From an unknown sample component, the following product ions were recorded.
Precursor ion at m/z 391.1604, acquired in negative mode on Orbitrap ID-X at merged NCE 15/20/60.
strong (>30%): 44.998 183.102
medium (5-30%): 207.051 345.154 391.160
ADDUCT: [M+HCOO]-
FRAGMENTS: 345.154 C16H25O8-; 183.102 C10H15O3-; 44.998 CHO2-
NEUTRAL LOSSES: CH2O2 (formic acid from the adduct) to 345.154
FORMULA: C16H26O8
RDBE: 4
GROUPS: ester, alcohol, glycoside
NAME: [(2S,3R,4S,5S,6R)-3,4,5-trihydroxy-6-(hydroxymethyl)oxan-2-yl] (2E,6E)-8-hydroxy-2,6-dimethylocta-2,6-dienoate
SMILES: CC(=CCO)CCC=C(C)C(=O)OC1OC(CO)C(O)C(O)C1O
